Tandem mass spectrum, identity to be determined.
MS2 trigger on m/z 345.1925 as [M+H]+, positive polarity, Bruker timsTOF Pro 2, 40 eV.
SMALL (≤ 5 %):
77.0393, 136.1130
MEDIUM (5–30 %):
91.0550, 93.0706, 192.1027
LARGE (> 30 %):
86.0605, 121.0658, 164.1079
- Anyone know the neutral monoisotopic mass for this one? 344.1848
- Identify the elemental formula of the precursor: C18H25N4O3+
- Assign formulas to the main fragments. 192.1027 C11H14NO2+; 164.1079 C10H14NO+; 121.0658 C8H9O+; 93.0706 C7H9+; 91.0550 C7H7+; 86.0605 C4H8NO+
- Neutral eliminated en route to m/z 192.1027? C7H11N3O
- Provide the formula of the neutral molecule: C18H24N4O3
- how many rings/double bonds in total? 9
- Enter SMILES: Cc1noc(C2CCN(Cc3ccccc3OCC(=O)N(C)C)C2)n1
